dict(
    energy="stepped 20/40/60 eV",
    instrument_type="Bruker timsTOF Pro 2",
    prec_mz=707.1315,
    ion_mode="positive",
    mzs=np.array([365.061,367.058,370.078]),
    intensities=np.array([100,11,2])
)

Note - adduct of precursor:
[2M+Na]+
Chemical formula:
C14H18N2O4S2
